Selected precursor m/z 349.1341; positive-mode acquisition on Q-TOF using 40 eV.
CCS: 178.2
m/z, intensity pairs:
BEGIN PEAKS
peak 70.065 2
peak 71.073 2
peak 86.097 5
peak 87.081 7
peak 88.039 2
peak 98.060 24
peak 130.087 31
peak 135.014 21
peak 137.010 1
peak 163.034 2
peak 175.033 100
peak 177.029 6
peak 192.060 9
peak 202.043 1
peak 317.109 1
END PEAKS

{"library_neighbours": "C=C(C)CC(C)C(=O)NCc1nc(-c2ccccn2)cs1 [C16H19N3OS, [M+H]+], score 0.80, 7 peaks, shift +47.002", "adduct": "[M+H]+", "candidate_formulas": "C16H20N4O3S (+3.5 ppm), C12H26ClFN2O4S (-5.1 ppm), C17H13FN8 (+6.0 ppm), C16H17FN4O4 (+9.9 ppm); 85 CHNOPSFCl formulas within 10 ppm", "formula": "C16H20N4O3S", "fragments": "192.060 C9H10N3S+; 175.033 C9H7N2S+; 130.087 C6H12NO2+; 98.060 C5H8NO+; 87.081 C5H11O+", "smiles": "COC(=O)NC(C(=O)NCc1nc(-c2ccccn2)cs1)C(C)C"}
